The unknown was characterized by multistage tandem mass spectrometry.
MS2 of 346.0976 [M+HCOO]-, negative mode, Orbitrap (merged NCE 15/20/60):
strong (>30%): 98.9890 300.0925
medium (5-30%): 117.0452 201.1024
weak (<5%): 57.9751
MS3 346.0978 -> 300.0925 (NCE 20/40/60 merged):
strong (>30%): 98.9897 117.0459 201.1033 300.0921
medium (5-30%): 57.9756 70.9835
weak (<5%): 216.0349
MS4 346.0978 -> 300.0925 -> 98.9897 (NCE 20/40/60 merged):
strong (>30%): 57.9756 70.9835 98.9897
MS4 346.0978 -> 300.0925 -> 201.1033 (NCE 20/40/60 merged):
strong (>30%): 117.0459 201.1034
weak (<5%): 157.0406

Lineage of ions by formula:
C15H16N5O3S- -(CH2O2)-> C14H14N5OS-
Formula	C14H15N5OS
Smiles	s1c(-c2cccc(NC(=O)CC(C)C)c2)nn2cnnc12
